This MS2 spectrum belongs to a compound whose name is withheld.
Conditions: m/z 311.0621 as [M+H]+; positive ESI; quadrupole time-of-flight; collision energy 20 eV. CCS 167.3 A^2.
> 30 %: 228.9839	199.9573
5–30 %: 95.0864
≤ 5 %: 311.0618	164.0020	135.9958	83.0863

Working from [M+H]+: M = 311.0621 - 1.0073 = 310.0548 Da.
Of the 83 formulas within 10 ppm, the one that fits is C14H15ClN2O2S (+1.8 ppm, RDBE 8).
Fragment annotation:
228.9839 C8H6ClN2O2S+, loss of C6H10
199.9573 C7H3ClNO2S+, loss of C7H13N
95.0864 C7H11+, loss of C7H5ClN2O2S
Assign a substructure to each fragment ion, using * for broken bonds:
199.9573 *S(=O)(=O)c1ccc(C#N)cc1Cl
95.0864 *CCC(C)=C(C)C*
In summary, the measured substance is O=S(=O)(c1ccc(C#N)cc1Cl)N1CCC(C)=C(C)C1, of composition C14H15ClN2O2S.
